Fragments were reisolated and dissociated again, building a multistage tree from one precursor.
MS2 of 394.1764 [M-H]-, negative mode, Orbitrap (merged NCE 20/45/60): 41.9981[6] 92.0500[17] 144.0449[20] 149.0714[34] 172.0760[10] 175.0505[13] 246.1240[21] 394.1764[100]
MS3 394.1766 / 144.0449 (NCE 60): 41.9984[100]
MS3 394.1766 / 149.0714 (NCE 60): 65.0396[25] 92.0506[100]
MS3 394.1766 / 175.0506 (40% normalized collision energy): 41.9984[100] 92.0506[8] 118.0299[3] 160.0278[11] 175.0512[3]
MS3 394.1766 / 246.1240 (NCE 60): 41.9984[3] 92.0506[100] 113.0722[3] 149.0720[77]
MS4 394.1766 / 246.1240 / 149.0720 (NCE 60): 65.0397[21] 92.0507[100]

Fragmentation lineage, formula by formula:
C22H24N3O4-, minus C13H18N2O3 gives C9H6NO-
C22H24N3O4-, minus C14H15NO3 gives C8H9N2O-
C22H24N3O4-, minus C13H17NO2 gives C9H7N2O2-
C22H24N3O4-, minus C9H8O2 gives C13H16N3O2-, minus C5H7NO gives C8H9N2O-
- Which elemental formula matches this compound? C22H25N3O4
- Deduced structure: CCOc1ccccc1C(=O)N1CCCC1C(=O)Nc1cccc(C(=O)NC)c1
